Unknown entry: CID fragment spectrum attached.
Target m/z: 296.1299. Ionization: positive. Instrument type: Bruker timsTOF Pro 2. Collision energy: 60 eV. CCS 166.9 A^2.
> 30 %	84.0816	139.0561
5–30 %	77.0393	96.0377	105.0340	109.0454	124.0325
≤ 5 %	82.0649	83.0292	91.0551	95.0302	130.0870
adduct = [M+H]+
neutral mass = 295.1220
precursor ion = C15H19FNO4+
formula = C15H18FNO4
rdbe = 7
groups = carboxylic acid, amide, methoxy, benzene ring, piperidine, aryl fluoride
smiles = O=C(O)C1CCCCN1C(=O)Cc1ccc(OC)c(F)c1
name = (2R)-1-[2-(3-fluoro-4-methoxyphenyl)acetyl]piperidine-2-carboxylic acid
